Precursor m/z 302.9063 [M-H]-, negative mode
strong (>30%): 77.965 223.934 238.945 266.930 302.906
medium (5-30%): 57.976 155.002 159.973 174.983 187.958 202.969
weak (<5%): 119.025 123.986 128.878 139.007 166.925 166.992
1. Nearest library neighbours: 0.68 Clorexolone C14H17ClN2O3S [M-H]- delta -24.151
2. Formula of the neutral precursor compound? C6H6Cl2N2O4S2
3. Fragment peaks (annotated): 266.930 C6H4ClN2O4S2-, 223.934 C6H4Cl2NO2S-, 187.958 C6H3ClNO2S-, 77.965 NO2S-
4. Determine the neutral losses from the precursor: ClH (hydrogen chloride) to 266.930
5. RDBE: 4
6. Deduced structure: NS(=O)(=O)c1cc(Cl)c(Cl)c(S(N)(=O)=O)c1
7. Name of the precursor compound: dichlorphenamide
8. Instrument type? Orbitrap ID-X
9. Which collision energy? NCE 30
